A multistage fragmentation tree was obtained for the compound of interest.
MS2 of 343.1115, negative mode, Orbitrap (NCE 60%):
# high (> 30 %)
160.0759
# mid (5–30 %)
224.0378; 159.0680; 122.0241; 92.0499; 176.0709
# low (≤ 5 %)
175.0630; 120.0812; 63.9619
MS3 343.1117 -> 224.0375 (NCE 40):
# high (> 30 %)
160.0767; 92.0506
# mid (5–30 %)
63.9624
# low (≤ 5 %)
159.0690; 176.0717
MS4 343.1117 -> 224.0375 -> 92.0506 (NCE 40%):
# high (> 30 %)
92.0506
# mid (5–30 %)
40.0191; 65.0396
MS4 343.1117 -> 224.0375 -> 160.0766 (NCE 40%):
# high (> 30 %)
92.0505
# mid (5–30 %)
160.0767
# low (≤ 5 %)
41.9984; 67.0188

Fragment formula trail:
C18H19N2O3S- -(C8H9N)-> C10H10NO3S- -(C4H4O3S)-> C6H6N-
C18H19N2O3S- -(C8H9N)-> C10H10NO3S- -(O2S)-> C10H10NO-
Precursor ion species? [M-H]-. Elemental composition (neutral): C18H20N2O3S. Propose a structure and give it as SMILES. Cc1cccc(C)c1NS(=O)(=O)c1ccc(NC(=O)C2CC2)cc1.
